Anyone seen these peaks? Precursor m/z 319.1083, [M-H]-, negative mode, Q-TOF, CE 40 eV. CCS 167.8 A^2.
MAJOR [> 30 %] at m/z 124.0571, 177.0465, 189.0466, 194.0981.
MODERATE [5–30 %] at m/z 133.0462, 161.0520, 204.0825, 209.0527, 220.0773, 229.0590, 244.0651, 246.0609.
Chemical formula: C14H16F4N2O2. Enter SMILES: Cc1c(F)cc(C(=O)NCC(F)(F)F)cc1NC(=O)C(C)C. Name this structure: 3-fluoro-4-methyl-5-(2-methylpropanamido)-N-(2,2,2-trifluoroethyl)benzamide.
